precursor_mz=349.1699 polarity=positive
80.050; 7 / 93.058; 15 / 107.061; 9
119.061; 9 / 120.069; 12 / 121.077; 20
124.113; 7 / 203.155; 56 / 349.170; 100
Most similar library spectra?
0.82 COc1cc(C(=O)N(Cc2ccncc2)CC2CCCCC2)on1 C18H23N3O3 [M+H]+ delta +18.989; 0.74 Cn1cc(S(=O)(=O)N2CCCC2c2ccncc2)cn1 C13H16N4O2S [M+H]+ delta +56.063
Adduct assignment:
[M+H]+
What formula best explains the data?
C17H24N4O2S
Write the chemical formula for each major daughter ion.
203.155 C13H19N2+, 124.113 C8H14N+, 121.077 C7H9N2+, 120.069 C7H8N2+, 119.061 C7H7N2+, 107.061 C6H7N2+, 93.058 C6H7N+, 80.050 C5H6N+
Canonical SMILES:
Cn1cc(S(=O)(=O)N(Cc2ccncc2)CC2CCCCC2)cn1
Name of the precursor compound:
N-(cyclohexylmethyl)-1-methyl-N-[(pyridin-4-yl)methyl]-1H-pyrazole-4-sulfonamide
MS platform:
Bruker timsTOF Pro 2
CE:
20/40/60 eV combined
Collision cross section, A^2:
190.0
